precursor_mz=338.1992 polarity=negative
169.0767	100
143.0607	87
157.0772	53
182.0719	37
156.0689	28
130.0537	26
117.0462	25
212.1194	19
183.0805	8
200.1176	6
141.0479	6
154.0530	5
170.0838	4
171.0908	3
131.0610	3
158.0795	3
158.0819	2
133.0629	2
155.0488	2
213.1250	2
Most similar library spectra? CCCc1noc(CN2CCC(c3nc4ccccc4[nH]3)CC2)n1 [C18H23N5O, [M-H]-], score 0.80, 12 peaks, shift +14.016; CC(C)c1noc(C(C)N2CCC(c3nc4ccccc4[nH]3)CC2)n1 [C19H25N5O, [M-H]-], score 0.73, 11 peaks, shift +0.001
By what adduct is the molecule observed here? [M-H]-
Formula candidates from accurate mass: C16H34FNOS2 (-0.3 ppm), C19H25N5O (+1.7 ppm), C16H31F2NO2S (+6.2 ppm); 22 CHNOPSFCl formulas within 10 ppm
Which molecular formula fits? C19H25N5O
Assign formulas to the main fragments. 212.1194 C13H14N3-, 200.1176 C12H14N3-, 169.0767 C11H9N2-, 157.0772 C10H9N2-, 156.0689 C10H8N2-, 143.0607 C9H7N2-, 130.0537 C8H6N2-, 117.0462 C7H5N2-
Which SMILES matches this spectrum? CCCCc1noc(CN2CCC(c3nc4ccccc4[nH]3)CC2)n1
Instrument: Bruker timsTOF Pro 2
Energy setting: 60 eV
Collision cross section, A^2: 190.0
